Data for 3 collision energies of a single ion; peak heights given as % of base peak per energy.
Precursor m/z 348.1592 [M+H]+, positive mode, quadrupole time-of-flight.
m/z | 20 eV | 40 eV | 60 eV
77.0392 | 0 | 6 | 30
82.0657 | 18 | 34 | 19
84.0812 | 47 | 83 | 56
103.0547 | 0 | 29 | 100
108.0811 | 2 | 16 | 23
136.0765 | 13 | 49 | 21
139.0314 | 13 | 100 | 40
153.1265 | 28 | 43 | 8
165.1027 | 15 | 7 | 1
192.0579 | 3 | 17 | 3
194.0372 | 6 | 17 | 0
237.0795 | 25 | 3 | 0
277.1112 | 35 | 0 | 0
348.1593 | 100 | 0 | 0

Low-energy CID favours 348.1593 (C17H23ClN5O+), whereas high-energy CID favours 103.0547 (C8H7+).
Q: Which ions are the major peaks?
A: 139.0314 C8H8Cl+; 103.0547 C8H7+; 84.0812 C5H10N+; 82.0657 C5H8N+; 77.0392 C6H5+
Q: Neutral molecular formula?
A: C17H22ClN5O
Q: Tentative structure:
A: Cc1c(C(=O)NC(C)c2cccc(Cl)c2)nnn1C1CCNCC1
